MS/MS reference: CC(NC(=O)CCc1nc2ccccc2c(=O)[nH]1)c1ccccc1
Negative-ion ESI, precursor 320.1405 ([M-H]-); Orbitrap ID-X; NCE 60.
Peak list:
41.9984 (43, CNO-), 158.0486 (73, C9H6N2O-), 171.0564 (999, C10H7N2O-), 173.0720 (108, C10H9N2O-), 199.0512 (43, C11H7N2O2-)
